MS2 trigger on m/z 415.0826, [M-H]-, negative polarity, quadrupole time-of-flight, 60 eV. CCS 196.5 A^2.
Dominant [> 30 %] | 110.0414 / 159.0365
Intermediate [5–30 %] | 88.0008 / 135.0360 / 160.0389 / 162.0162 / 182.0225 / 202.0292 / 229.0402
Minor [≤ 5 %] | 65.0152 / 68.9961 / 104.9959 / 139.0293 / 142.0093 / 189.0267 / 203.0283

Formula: C20H12F4N4O2
Smiles: O=C(Nc1ccc(-c2cnco2)cc1)c1cnn(-c2ccc(F)cc2)c1C(F)(F)F
